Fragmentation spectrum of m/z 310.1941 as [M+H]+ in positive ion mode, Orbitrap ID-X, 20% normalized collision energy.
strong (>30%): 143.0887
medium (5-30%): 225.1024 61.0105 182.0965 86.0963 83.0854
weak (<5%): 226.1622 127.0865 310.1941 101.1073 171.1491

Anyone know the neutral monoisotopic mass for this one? 309.1875
Looking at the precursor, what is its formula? C16H28N3OS+
Annotate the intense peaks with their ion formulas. 143.0887 C8H15S+; 86.0963 C5H12N+; 61.0105 C2H5S+
Peak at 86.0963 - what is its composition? C5H12N+
Which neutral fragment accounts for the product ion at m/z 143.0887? C8H13N3O
Which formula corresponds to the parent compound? C16H27N3OS
Rings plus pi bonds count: 5
Contained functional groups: secondary amine; thioether
Compound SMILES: Cc1nc(C2(NCCSC3CCCCC3)CCCC2)no1
